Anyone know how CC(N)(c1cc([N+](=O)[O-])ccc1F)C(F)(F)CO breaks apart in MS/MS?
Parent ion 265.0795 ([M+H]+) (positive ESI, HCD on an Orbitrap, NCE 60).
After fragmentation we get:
134.052 100 | 133.044 92 | 151.035 64 | 154.058 48 | 172.049 40 <C9H7F3+> |
154.029 39 <C7H5FNO2+> | 153.050 32 | 108.036 25 | 201.039 24 <C9H6F3NO+> | 199.047 20 <C9H6F3N2+> |
172.020 17 | 183.049 12 <C9H7F2NO+>
